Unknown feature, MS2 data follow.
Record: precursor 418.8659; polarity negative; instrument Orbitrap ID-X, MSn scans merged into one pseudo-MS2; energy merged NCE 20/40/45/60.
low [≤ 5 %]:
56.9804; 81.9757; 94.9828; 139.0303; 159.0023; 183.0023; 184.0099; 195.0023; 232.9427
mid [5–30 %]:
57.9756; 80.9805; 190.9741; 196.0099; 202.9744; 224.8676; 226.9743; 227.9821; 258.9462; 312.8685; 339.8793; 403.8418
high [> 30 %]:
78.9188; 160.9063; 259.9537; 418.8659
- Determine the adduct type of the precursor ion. [M-H]-
- Suggest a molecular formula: C12H9BrN2O2S4
- SMILES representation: CSc1nc2ccc(NS(=O)(=O)c3ccc(Br)s3)cc2s1
- Putative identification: Cyto6H6
